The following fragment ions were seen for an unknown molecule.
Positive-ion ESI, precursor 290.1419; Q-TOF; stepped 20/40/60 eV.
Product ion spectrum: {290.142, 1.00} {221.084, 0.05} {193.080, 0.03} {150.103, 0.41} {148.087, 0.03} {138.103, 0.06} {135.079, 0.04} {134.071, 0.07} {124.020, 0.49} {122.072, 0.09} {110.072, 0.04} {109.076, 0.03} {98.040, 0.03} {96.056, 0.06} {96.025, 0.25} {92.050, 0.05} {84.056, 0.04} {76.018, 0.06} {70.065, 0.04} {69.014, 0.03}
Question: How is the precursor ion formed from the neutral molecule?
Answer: [M+H]+
Question: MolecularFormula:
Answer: C14H16FN5O
Question: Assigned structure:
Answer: Cc1nc(C2CCCCN2C(=O)c2ccncc2F)n[nH]1
Question: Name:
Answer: 3-fluoro-4-[2-(5-methyl-1H-1,2,4-triazol-3-yl)piperidine-1-carbonyl]pyridine
